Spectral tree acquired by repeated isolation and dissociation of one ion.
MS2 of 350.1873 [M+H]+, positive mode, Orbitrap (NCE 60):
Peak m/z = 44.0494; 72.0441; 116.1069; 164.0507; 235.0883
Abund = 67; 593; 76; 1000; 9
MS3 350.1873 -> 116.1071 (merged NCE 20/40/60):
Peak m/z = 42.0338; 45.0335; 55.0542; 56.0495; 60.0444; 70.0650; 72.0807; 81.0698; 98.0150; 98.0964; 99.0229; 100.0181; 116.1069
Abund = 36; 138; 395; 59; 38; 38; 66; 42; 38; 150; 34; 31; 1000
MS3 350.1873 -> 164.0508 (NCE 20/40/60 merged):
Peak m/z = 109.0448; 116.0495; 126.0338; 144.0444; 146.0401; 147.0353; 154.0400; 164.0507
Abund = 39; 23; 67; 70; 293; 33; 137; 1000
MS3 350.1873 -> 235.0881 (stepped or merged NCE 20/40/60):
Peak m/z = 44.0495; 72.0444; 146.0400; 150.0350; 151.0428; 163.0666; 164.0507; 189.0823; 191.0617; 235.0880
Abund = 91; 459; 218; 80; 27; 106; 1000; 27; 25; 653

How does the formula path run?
C18H25FN3O3+ -(C12H11FN2O2)-> C6H14NO+
C18H25FN3O3+ -(C9H18N2O2)-> C9H7FNO+
C18H25FN3O3+ -(C6H13NO)-> C12H12FN2O2+
{"formula": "C18H24FN3O3", "smiles": "CC1(C)CN(CCNC(=O)C2CC(=O)Nc3cc(F)ccc32)CCO1"}
